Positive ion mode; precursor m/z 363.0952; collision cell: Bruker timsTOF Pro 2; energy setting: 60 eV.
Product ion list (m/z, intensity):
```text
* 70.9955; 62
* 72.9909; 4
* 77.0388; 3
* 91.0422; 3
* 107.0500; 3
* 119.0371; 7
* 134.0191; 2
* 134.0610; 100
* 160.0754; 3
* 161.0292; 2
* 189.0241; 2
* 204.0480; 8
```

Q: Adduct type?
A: [M+H]+
Q: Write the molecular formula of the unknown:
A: C16H18N4O2S2
Q: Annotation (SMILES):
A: c1(OC)cccc(-c2nc(CSc3nncn3CCOC)cs2)c1
